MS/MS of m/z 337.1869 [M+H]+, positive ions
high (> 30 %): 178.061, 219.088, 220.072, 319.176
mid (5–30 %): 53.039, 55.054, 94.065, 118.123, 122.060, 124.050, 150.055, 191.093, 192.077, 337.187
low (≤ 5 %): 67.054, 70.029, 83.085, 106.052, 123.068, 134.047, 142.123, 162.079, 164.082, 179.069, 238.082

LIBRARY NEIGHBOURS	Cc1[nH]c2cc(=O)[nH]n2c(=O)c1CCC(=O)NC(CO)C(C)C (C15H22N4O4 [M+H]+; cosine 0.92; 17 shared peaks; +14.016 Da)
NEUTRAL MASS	336.1798
FORMULA	C16H24N4O4
PRECURSOR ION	C16H25N4O4+
FRAGMENTS	319.176 C16H23N4O3+, 219.088 C10H11N4O2+, 178.061 C8H8N3O2+
NEUTRAL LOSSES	H2O (water) to 319.176
SMILES	CCC(C)C(CO)NC(=O)CCc1c(C)[nH]c2cc(=O)[nH]n2c1=O
INSTRUMENT	Orbitrap ID-X, MSn scans merged into one pseudo-MS2
COLLISION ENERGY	stepped or merged NCE 15/20/40/60
